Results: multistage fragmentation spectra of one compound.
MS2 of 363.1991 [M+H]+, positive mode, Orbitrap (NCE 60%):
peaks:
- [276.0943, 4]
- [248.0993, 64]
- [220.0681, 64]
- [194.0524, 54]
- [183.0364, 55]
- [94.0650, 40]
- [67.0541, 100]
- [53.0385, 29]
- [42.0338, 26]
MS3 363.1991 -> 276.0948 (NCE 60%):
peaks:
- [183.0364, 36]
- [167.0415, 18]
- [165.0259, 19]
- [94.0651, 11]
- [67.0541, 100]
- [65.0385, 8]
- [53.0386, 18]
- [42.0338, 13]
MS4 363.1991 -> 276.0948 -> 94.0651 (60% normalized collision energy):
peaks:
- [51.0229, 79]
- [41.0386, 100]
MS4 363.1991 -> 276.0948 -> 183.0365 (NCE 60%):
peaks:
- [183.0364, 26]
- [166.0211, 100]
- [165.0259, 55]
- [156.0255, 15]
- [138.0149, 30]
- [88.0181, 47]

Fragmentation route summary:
C19H25F2N4O+ -(C5H13N)-> C14H12F2N3O+ -(C8H4F2N2O)-> C6H8N+
Formula	C19H24F2N4O
Smiles	Fc1cc2nc(N3CCCC(C(=O)NC(C)CCC)C3)cnc2cc1F
